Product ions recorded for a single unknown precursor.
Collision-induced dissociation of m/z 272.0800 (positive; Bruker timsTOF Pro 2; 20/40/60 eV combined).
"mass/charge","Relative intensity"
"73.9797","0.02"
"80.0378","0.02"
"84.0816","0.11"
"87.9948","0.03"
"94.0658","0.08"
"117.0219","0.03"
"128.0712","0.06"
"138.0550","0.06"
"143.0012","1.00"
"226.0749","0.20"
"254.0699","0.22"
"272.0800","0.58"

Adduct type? [M+H]+
Which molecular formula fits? C11H14ClN3O3
Key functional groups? carboxylic acid; amide; piperidine; pyrazole; aryl chloride
Q: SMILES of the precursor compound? C1C(C(=O)O)CCCN1C(=O)c1c(Cl)cnn1C
